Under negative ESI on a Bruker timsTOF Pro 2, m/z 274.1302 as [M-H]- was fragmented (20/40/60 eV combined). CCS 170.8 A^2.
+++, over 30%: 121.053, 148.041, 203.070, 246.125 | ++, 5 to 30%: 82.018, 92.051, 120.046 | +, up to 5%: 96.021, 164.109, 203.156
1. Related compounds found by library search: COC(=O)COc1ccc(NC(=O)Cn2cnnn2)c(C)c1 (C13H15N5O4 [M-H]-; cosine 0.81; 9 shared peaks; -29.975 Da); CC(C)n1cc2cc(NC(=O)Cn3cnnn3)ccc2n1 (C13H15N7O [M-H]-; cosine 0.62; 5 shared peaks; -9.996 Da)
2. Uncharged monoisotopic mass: 275.1382
3. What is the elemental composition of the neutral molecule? C13H17N5O2
4. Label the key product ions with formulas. 164.109 C10H14NO-, 148.041 C8H6NO2-, 120.046 C7H6NO-, 92.051 C6H6N-
5. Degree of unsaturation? 8
6. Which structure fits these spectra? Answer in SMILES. CCCOc1ccc(NC(=O)Cn2cnnn2)c(C)c1
